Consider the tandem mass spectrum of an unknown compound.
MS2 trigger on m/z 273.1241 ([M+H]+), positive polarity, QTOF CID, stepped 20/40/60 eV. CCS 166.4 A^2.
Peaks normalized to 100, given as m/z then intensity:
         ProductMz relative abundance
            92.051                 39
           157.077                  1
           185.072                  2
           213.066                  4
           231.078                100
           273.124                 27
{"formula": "C15H16N2O3", "smiles": "O=c1cc(C(=O)OC(C)C)ccn1Cc1ccccn1"}
